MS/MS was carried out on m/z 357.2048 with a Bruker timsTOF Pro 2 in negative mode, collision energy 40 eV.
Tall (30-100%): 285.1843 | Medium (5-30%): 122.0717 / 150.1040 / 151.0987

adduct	[M-H]-
candidate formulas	C18H26N6O2 (+1.0 ppm), C18H28F6 (+7.1 ppm), C11H31N6O5P (+7.6 ppm), C17H33ClF2O3 (+9.6 ppm); 41 CHNOPSFCl formulas within 10 ppm
formula	C18H26N6O2
precursor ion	C18H25N6O2-
smiles	CCn1cnnc1C1CCCN(c2cc(C(C)(C)C)nc(C(=O)O)n2)C1
